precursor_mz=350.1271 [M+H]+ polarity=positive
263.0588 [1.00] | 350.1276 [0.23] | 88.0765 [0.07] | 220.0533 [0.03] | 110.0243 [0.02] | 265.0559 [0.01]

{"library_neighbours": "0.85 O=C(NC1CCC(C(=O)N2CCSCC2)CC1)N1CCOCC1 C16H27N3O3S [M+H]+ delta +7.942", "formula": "C17H20ClN3O3", "precursor_ion": "C17H21ClN3O3+", "fragments": "263.0588 C13H12ClN2O2+; 88.0765 C4H10NO+", "groups": "amide; tertiary amine; benzene ring; morpholine; aryl chloride", "smiles": "Cc1cc(C(=O)NCC(c2cccc(Cl)c2)N2CCOCC2)on1", "instrument": "Bruker timsTOF Pro 2", "collision_energy": "20 eV", "ccs": "183.8"}
